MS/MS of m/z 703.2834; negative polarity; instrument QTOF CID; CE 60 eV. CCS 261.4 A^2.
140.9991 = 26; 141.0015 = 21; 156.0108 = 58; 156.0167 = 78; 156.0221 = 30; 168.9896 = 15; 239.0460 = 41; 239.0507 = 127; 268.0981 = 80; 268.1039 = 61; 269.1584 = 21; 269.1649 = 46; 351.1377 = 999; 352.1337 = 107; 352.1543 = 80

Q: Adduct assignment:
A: [2M-H]-
Q: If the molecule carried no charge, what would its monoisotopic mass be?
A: 352.1457
Q: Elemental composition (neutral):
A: C17H24N2O4S
Q: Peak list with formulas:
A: 156.0108 C6H6NO2S-
Q: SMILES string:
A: C=CCNC(=O)c1cccc(S(=O)(=O)NC2CCC(CO)CC2)c1
